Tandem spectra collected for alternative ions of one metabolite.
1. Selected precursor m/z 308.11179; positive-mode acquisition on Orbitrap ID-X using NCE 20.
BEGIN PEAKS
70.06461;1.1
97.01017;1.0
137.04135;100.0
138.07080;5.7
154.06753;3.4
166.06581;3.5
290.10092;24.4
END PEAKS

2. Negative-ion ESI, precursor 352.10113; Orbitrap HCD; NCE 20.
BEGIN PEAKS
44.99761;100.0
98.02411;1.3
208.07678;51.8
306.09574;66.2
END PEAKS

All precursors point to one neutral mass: 307.1045 from 308.11179 as [M+H]+; 307.1029 from 352.10113 as [M+HCOO]-.
Q: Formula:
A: C16H18FNO2S
Q: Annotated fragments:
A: from the [M+HCOO]- precursor, 306.09574 C16H17FNO2S-
Q: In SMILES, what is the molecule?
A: c1cc(CC(=O)NCC(C)(O)Cc2ccsc2)ccc1F
